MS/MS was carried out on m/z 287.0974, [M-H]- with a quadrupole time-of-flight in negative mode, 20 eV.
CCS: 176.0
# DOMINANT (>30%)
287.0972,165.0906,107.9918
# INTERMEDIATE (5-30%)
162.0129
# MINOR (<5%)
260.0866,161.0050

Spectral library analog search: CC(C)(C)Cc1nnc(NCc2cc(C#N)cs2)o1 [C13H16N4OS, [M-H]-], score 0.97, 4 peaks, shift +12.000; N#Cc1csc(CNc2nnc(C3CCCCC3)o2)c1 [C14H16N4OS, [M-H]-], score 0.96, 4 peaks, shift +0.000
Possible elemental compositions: C14H16N4OS (+0.7 ppm), C11H17FN4O2S (-3.3 ppm), C12H21N2O2PS (-5.1 ppm), C10H16N4O6 (-8.0 ppm); 37 CHNOPSFCl formulas within 10 ppm
State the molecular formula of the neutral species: C14H16N4OS
The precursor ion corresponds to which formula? C14H15N4OS-
Fragment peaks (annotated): 165.0906 C8H11N3O-; 162.0129 C7H4N3S-; 107.9918 C5H2NS-
Proper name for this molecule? 5-({[5-(cyclopentylmethyl)-1,3,4-oxadiazol-2-yl]amino}methyl)thiophene-3-carbonitrile
2D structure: N#Cc1csc(CNc2nnc(CC3CCCC3)o2)c1
